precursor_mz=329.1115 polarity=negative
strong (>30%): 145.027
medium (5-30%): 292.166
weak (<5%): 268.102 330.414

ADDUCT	[M-H]-
NEUTRAL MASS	330.1191
FORMULA	C15H17F3N2O3
PRECURSOR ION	C15H16F3N2O3-
SMILES	O=C(CNC(=O)c1ccc(C(F)(F)F)cc1)NCC1CCOC1
INSTRUMENT	Bruker timsTOF Pro 2
COLLISION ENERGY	40 eV
CCS	185.0
